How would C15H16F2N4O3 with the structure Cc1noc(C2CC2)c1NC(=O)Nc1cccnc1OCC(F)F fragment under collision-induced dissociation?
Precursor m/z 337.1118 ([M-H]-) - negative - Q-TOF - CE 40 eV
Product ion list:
Major (over 30%): 78.0352 [C5H4N-], 133.0410 [C7H5N2O-], 105.0460 [C6H5N2-] | Moderate (5 to 30%): 153.0472 [C7H6FN2O-], 108.0331 [C5H4N2O-] | Minor (up to 5%): 173.0541 [C7H7F2N2O-], 132.0333 [C7H4N2O-]
Collision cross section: 185.2
